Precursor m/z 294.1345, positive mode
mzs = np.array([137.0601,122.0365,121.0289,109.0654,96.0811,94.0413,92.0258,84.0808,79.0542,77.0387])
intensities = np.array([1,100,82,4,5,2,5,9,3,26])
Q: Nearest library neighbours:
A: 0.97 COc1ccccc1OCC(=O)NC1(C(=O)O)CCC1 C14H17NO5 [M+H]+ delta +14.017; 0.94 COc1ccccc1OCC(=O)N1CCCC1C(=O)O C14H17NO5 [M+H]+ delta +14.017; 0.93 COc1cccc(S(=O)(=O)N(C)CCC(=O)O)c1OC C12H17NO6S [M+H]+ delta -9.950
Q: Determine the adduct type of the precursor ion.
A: [M+H]+
Q: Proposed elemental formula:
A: C15H19NO5
Q: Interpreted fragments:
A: 122.0365 C7H6O2+; 121.0289 C7H5O2+; 109.0654 C7H9O+; 96.0811 C6H10N+; 92.0258 C6H4O+; 84.0808 C5H10N+; 79.0542 C6H7+; 77.0387 C6H5+
Q: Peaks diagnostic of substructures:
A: 77.0387 = phenyl
Q: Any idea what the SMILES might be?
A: COc1ccccc1OCC(=O)NC1(C(=O)O)CCCC1
Q: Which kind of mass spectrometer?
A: Bruker timsTOF Pro 2
Q: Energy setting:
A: 60 eV
Q: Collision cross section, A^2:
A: 165.4
